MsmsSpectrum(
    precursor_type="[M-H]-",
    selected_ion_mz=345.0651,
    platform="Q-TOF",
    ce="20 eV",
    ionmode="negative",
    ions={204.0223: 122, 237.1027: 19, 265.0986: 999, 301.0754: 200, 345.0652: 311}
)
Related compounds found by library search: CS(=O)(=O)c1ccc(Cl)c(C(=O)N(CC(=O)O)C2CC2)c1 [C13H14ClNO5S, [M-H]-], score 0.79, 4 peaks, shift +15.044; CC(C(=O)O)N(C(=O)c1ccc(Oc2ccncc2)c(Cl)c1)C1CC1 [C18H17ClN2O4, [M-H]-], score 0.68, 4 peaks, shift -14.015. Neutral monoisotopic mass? 346.0720. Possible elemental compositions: C17H15ClN2O4 (+1.0 ppm), C12H18ClF3N2O2S (-1.7 ppm), C7H15F5N4O4S (-3.0 ppm), C10H9F3N8O3 (-7.5 ppm); 110 CHNOPSFCl formulas within 10 ppm. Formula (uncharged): C17H15ClN2O4. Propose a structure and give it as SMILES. c1cnccc1Oc1ccc(C(=O)N2CCCC2C(=O)O)cc1Cl.
